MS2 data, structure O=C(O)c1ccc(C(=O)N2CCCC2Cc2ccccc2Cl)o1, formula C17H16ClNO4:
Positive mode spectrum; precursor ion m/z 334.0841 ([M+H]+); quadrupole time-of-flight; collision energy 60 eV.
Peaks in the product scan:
TALL (above 30% of base peak): 95.0139 [C5H3O2+]; 125.0161 [C7H6Cl+]; 139.0033 [C6H3O4+] | MEDIUM (5-30%): 89.0398 [C7H5+]; 99.0006; 115.0553 [C9H7+]; 116.0629 [C9H8+]; 129.0706 [C10H9+]
Collision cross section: 171.4
